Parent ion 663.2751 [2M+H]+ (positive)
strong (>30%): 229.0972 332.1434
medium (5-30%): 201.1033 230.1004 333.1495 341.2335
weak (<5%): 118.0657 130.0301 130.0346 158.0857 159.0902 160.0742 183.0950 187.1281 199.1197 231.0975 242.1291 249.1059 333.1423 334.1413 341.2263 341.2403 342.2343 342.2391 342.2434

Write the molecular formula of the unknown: C17H21N3O2S
Calculate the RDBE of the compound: 9
Structure, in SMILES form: Cc1cc(CNc2cccc(C(=O)N3CCSCC3)c2C)no1
Instrument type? Bruker timsTOF Pro 2
Energy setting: 20/40/60 eV combined
